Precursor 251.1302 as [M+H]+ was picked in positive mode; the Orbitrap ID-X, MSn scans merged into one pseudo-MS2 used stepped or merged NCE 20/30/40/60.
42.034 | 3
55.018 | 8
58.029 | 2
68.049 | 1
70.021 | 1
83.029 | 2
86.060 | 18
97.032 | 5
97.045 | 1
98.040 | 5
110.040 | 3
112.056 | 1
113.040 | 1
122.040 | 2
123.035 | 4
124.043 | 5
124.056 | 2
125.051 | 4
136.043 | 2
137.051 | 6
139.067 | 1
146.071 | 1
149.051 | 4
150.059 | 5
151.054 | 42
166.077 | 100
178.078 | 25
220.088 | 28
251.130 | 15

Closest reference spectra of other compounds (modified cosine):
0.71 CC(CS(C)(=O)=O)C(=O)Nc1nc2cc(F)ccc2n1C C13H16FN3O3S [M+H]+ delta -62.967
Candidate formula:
C12H15FN4O
What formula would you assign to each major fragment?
220.088 C11H11FN3O+; 178.078 C9H9FN3+; 166.077 C8H9FN3+; 150.059 C8H7FN2+; 149.051 C8H6FN2+; 137.051 C7H6FN2+; 86.060 C4H8NO+; 55.018 C3H3O+
Which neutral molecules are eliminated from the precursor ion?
CH5N (methylamine) to 220.088
Propose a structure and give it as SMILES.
CNC(=O)CCNc1nc2ccc(F)cc2n1C
